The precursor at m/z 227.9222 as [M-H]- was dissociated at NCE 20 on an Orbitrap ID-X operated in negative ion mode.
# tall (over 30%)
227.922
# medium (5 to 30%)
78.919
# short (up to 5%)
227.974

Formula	C8H5BrClN
Fragments	78.919 Br-
Diagnostic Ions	78.919 = bromide
Class	Organoheterocyclic compounds / Indoles and derivatives
Np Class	Alkaloids / Tryptophan alkaloids / Simple indole alkaloids
Name	6-bromo-3-chloro-1H-indole
Smiles	Clc1c[nH]c2cc(Br)ccc12
Reported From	Ptychodera flava
